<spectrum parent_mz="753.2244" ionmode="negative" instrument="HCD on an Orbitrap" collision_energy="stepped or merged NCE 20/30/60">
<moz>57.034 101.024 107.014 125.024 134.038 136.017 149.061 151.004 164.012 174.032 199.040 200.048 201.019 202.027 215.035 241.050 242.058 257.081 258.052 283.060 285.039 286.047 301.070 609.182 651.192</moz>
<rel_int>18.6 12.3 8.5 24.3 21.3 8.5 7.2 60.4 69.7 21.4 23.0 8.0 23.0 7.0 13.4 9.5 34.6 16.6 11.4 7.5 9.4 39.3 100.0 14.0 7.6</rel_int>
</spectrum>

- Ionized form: [M-H]-
- Major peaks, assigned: 301.070 C16H13O6-; 286.047 C15H10O6-; 242.058 C14H10O4-; 164.012 C8H4O4-; 151.004 C7H3O4-
- Give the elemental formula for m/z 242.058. C14H10O4-
- Which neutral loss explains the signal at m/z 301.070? C18H28O13
- Top-ranked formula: C34H42O19
- What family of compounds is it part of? Flavonoid glycosides
- Identify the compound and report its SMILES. COc1cc(C2CC(=O)c3c(O)cc(OC4OC(COC(=O)CC(C)(O)CC(=O)O)C(O)C(O)C4OC4OC(C)C(O)C(O)C4O)cc3O2)ccc1O
